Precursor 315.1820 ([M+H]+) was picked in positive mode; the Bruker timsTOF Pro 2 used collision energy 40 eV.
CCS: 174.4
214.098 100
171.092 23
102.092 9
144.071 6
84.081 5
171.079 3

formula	C17H22N4O2
fragments	214.098 C12H12N3O+, 171.092 C11H11N2+, 102.092 C5H12NO+, 84.081 C5H10N+
smiles	CC(NC(=O)N1CCCC1CO)c1cccc(-n2ccnc2)c1
